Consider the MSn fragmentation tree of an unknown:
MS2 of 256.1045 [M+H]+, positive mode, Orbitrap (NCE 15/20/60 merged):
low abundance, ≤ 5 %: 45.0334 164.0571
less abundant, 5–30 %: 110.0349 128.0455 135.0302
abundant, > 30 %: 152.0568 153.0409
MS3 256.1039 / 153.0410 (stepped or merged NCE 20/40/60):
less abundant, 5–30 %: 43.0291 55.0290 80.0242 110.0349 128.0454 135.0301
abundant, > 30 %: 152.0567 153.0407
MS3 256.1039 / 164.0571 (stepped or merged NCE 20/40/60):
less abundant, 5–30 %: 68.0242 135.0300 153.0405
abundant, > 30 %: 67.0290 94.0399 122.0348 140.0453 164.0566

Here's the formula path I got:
C9H14N5O4+, minus C3H8O3 gives C6H6N5O+
formula: C9H13N5O4
class: Organoheterocyclic compounds > Imidazopyrimidines > Purines and purine derivatives
np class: Alkaloids / Pseudoalkaloids / pteridine alkaloids
name: Ganciclovir
smiles: Nc1nc(=O)c2ncn(COC(CO)CO)c2[nH]1
